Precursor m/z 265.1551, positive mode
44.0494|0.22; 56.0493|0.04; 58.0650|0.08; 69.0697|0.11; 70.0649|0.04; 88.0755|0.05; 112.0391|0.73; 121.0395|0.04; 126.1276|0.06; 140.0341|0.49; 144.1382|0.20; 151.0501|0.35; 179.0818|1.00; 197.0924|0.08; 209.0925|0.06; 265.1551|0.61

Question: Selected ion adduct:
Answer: [M+H]+
Question: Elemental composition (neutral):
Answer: C14H20N2O3
Question: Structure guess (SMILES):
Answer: CC(C)C1CN(C(=O)c2ncccc2O)CCCO1
Question: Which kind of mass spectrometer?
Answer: Orbitrap ID-X
Question: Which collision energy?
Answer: NCE 20/30/45/60 merged
